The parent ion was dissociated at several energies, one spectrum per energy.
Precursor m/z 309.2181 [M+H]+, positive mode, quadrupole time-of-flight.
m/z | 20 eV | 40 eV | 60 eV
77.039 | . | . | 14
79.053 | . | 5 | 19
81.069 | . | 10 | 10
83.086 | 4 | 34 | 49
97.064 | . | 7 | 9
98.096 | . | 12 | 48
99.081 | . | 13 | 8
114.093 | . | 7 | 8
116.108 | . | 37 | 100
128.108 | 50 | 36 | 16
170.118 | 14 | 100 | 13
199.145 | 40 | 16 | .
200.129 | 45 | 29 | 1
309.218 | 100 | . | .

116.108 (C6H14NO+) becomes the base peak at high energy, while 309.218 (C17H29N2O3+) holds that role at low energy.
1. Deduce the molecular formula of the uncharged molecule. C17H28N2O3
2. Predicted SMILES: C1(C(=O)N2CC(C(=O)N3CCC(CCO)C3)C2)CCCCC1
3. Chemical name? 2-[1-(1-cyclohexanecarbonylazetidine-3-carbonyl)pyrrolidin-3-yl]ethan-1-ol
